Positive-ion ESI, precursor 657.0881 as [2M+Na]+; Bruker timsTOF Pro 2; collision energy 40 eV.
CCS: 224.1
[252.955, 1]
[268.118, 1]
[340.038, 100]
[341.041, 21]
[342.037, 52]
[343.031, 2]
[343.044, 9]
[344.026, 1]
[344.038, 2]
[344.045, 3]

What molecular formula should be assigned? C13H16ClNO4S.
